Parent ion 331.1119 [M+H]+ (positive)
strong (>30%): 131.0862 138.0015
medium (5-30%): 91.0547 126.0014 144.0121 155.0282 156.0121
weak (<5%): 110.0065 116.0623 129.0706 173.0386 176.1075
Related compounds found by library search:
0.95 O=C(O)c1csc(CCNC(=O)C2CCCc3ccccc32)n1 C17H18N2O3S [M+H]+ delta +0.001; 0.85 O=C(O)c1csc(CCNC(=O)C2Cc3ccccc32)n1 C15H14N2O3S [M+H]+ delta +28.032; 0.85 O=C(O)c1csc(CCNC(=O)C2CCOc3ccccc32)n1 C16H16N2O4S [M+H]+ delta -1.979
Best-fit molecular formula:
C17H18N2O3S
Deduce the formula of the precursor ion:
C17H19N2O3S+
To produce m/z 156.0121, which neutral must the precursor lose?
C11H13NO
Annotated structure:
O=C(O)c1csc(CCNC(=O)C2CCc3ccccc3C2)n1
Instrument:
Bruker timsTOF Pro 2
CE:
40 eV
Collision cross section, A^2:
173.6
